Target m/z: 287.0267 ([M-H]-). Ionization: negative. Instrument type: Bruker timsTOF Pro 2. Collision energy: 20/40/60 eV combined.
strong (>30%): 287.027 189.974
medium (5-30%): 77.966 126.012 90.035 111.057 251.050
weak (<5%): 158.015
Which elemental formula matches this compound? C11H13ClN2O3S. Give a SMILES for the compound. O=S(=O)(NC1CC(=O)N(C)C1)c1ccccc1Cl. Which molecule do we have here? 2-chloro-N-(1-methyl-5-oxopyrrolidin-3-yl)benzene-1-sulfonamide.
